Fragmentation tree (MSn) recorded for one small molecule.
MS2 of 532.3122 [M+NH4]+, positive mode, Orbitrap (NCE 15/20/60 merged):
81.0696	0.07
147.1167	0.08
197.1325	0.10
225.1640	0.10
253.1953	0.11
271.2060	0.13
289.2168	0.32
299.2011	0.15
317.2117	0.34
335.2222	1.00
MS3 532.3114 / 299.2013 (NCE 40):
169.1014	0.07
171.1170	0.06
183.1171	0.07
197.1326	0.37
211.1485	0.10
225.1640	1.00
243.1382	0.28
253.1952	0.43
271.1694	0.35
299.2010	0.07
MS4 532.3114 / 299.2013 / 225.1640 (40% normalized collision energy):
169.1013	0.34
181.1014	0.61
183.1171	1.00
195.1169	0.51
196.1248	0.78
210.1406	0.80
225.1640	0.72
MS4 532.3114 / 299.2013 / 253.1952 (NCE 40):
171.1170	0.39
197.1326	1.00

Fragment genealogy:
C26H46NO10+, minus C6H19NO8 gives C20H27O2+, minus C3H6O2 gives C17H21+
C26H46NO10+, minus C6H19NO8 gives C20H27O2+, minus CH2O2 gives C19H25+
{"formula": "C26H42O10", "smiles": "C1C2C(C)(C(=O)O)CCCC2(C)C23CCC(C)(CCOC4OC(CO)C(O)C(O)C4O)CC2(O3)C1O"}
